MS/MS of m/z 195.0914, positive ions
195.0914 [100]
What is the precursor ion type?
[M]+
Which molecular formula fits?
C13H11N2+
Instrument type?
Orbitrap ID-X
Energy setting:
NCE 20
